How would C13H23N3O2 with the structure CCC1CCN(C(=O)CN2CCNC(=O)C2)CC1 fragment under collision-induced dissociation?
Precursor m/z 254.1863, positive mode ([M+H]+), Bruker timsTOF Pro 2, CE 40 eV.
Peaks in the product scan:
85.0768 = 1.00 = C4H9N2+ / 112.1136 = 0.06 = C7H14N+ / 113.0716 = 0.34 = C5H9N2O+ / 114.1288 = 0.16 = C7H16N+ / 126.1285 = 0.25 = C8H16N+ /
197.1652 = 0.02 = C11H21N2O+
